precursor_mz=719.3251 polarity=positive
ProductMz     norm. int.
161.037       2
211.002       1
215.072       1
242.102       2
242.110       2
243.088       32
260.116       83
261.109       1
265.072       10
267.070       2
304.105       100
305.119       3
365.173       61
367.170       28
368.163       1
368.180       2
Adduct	[2M+H]+
Formula	C17H21N5O4
Fragments	260.116 C12H14N5O2+, 243.088 C12H11N4O2+
Smiles	CC(C)(C)OC(=O)NC(C)(C)c1noc(-c2cccc3[nH]c(=O)[nH]c23)n1
Instrument	Bruker timsTOF Pro 2
Collision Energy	40 eV
Ccs	255.8
